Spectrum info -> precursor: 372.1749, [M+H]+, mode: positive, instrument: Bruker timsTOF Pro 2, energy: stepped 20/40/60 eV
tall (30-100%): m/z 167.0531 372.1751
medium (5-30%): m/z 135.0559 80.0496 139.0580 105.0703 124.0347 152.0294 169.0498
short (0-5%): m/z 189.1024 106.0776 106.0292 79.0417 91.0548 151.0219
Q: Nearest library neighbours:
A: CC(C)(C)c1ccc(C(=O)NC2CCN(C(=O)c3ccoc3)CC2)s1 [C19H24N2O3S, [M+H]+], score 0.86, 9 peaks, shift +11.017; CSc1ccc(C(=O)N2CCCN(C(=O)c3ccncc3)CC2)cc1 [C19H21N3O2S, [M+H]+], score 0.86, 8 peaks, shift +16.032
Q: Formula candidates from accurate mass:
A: C28H21N (+0.6 ppm), C20H25N3O2S (+2.4 ppm), C12H30ClN7S2 (-4.4 ppm), C15H26ClN7S (+4.7 ppm), C25H25NS (-8.5 ppm); 68 CHNOPSFCl formulas within 10 ppm
Q: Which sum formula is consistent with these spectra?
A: C20H25N3O2S
Q: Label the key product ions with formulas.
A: 167.0531 C9H11OS+, 139.0580 C8H11S+, 135.0559 C7H7N2O+, 124.0347 C7H8S+, 80.0496 C5H6N+
Q: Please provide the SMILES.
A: CC(C)(C)c1ccc(C(=O)NC2CCN(C(=O)c3ccncc3)CC2)s1
